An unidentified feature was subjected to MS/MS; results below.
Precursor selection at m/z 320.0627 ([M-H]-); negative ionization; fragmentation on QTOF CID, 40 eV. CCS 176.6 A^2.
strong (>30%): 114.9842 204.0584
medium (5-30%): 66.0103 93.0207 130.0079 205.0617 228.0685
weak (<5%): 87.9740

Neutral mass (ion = [M-H]-): 320.0627 + 1.0073 = 321.0700 Da.
69 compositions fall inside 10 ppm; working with C13H12FN5O2S (+1.3 ppm; RDBE 10).
So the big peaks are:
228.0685 C11H7FN5-, loss of C2H4O2S
130.0079 C3H4N3OS-, loss of C10H7FN2O
66.0103 C2N3-, loss of C11H11FN2O2S
Substructures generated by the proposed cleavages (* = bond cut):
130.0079 *n1cnnc1S(C)=O
66.0103 *c1nncn1*
The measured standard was 3-(3-fluoro-4-methylphenyl)-5-[(3-methanesulfinyl-4H-1,2,4-triazol-4-yl)methyl]-1,2,4-oxadiazole (C13H12FN5O2S), SMILES c1(-c2noc(Cn3cnnc3S(C)=O)n2)ccc(C)c(F)c1.
